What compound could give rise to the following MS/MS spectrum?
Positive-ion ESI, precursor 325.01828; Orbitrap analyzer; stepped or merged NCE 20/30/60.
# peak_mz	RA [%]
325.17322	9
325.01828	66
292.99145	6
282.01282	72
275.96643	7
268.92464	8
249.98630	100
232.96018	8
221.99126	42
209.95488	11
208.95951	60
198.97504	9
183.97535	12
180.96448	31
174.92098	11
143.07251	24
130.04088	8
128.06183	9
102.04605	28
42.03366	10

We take [M+H]+, so the intact neutral weighs 325.01828 - 1.0073 = 324.0110 Da.
Allowing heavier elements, C13H13BrN2O3 fits at +0.2 ppm (RDBE 8).
The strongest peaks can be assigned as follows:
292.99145 C12H10BrN2O2+, loss of methanol (CH4O)
282.01282 C12H13BrNO2+, loss of isocyanic acid (CHNO)
275.96643 C12H7BrNO2+, loss of CH7NO
249.98630 C11H9BrNO+, loss of C2H5NO2
232.96018 C11H6BrO+, loss of C2H8N2O2
221.99126 C10H9BrN+, loss of C3H5NO3
209.95488 C8H5BrNO+, loss of C5H9NO2
183.97535 C7H7BrN+, loss of C6H7NO3
Substructure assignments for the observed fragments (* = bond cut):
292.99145 *C(=O)C1=C(C)NC(=O)NC1c1ccc(Br)cc1
209.95488 *C(=O)NC(*)c1ccc(Br)cc1
183.97535 *NC(*)c1ccc(Br)cc1
The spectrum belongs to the C13H13BrN2O3 compound COC(=O)C1=C(C)NC(=O)NC1c1ccc(Br)cc1.
